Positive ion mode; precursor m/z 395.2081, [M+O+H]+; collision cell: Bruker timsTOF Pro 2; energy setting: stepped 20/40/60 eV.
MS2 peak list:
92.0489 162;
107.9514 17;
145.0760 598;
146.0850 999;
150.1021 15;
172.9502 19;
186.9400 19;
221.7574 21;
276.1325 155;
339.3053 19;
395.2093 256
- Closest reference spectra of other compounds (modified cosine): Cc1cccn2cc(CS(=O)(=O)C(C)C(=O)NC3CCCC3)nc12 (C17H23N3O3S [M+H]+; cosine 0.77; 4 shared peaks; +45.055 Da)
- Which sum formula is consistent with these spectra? C22H26N4O2
- Fragmentation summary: 146.0850 C9H10N2+, 145.0760 C9H9N2+, 92.0489 C6H6N+
- Give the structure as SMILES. COc1ccccc1NC(=O)C1CCN(Cc2cn3cc(C)ccc3n2)CC1
